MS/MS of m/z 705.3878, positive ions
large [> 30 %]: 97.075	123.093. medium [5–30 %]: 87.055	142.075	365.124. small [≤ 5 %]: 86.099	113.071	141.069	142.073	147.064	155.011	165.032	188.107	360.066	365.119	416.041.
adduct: [2M+H]+
formula: C20H24N4O2
rdbe: 11
smiles: c1(C)c(C(C)NC(=O)NCCOc2ccc3ccccc3c2)cnn1C
instrument: Bruker timsTOF Pro 2
collision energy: 60 eV
ccs: 249.8
